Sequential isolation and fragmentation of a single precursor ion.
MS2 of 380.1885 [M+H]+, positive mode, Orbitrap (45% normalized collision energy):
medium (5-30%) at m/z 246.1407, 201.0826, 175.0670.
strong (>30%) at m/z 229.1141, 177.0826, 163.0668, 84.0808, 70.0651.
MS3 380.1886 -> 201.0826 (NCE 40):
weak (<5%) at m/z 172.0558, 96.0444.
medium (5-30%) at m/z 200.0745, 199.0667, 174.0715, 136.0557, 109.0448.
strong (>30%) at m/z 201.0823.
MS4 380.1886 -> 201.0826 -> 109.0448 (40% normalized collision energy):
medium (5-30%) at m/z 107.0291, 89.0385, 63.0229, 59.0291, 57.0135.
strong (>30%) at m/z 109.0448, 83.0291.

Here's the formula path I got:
C21H23FN5O+ -(C9H13N3O)-> C12H10FN2+
Determine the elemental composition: C21H22FN5O
Molecular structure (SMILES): O=C(CCc1cncnc1)N1CCCCC1c1ncc(-c2cccc(F)c2)[nH]1
